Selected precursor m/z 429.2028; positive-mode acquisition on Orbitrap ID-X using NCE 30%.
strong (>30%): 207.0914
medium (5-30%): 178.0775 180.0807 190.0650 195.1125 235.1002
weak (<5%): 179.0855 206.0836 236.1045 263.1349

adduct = [M+H-H2O]+
candidate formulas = C17H36Cl2N4O5 (-0.4 ppm), C24H26N6O3 (-1.2 ppm), C29H31FOS (-4.2 ppm), C23H30F4O4 (-4.3 ppm); 86 CHNOPSFCl formulas within 5 ppm
formula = C24H26N6O3
class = Benzene and substituted derivatives / Biphenyls and derivatives
smiles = c1(-c2ccc(Cn3c(CCC)nc(C(C)(C)O)c3C(=O)O)cc2)ccccc1-c1nn[nH]n1
name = Olmesartan
